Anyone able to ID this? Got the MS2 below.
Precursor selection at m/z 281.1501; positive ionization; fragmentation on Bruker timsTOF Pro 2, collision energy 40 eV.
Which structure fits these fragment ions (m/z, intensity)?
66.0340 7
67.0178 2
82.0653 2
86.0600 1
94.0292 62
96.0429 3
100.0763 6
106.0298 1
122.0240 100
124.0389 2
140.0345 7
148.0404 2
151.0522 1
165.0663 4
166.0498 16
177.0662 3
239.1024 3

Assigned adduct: [M+H]+. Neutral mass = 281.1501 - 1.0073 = 280.1428 Da.
10 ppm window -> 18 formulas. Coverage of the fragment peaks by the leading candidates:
C14H20N2O4 +1.8 ppm, 99%
C12H17FN6O -7.0 ppm, 87%
C14H21ClN4 -9.5 ppm, 35%
Evidence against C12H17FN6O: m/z 166.0498 is matched only by C8H8NO3+ from C14H20N2O4.
We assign C14H20N2O4, which fits the MS/MS peaks best (+1.8 ppm; RDBE = 6).
Can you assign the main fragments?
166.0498 C8H8NO3+, loss of C6H13NO
165.0663 C8H9N2O2+, loss of C6H12O2
140.0345 C6H6NO3+, loss of C8H15NO
122.0240 C6H4NO2+, loss of C8H17NO2
100.0763 C5H10NO+, loss of C9H11NO3; methylene-morpholinium
94.0292 C5H4NO+, loss of C9H17NO3
66.0340 C4H4N+, loss of C10H17NO4
Hence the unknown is CC(C)OCC1CN(C(=O)c2cc[nH]c(=O)c2)CCO1, corresponding to C14H20N2O4.
